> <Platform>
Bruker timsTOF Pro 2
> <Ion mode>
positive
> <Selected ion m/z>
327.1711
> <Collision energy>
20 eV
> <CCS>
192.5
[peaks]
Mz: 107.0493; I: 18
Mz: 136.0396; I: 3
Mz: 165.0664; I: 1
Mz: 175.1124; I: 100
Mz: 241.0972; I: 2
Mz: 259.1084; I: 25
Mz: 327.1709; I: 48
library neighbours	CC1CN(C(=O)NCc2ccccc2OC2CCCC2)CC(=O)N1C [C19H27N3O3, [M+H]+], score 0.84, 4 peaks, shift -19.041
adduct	[M+H]+
formula	C19H22N2O3
groups	amide; benzene ring; pyridine
smiles	Cc1cc(=O)c(C(=O)NCc2cccc(OC3CCCC3)c2)c[nH]1
name	N-{[3-(cyclopentyloxy)phenyl]methyl}-6-methyl-4-oxo-1,4-dihydropyridine-3-carboxamide
